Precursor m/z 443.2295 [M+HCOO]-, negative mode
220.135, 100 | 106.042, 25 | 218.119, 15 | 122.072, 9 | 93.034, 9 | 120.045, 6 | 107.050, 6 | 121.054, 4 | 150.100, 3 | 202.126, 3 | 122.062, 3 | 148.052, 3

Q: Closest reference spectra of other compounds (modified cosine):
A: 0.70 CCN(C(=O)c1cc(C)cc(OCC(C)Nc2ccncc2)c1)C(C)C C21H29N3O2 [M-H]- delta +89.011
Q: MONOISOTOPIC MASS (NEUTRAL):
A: 398.2318
Q: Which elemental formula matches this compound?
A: C22H30N4O3
Q: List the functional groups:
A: phenol, alcohol, urea, benzene ring, pyrazole
Q: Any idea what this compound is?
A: 3-(3-cyclobutyl-1-methyl-1H-pyrazol-5-yl)-1-(4-hydroxycyclohexyl)-1-[(3-hydroxyphenyl)methyl]urea
Q: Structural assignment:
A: Cn1nc(C2CCC2)cc1NC(=O)N(Cc1cccc(O)c1)C1CCC(O)CC1
Q: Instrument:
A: Bruker timsTOF Pro 2
Q: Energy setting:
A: 60 eV
Q: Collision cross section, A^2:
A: 214.4
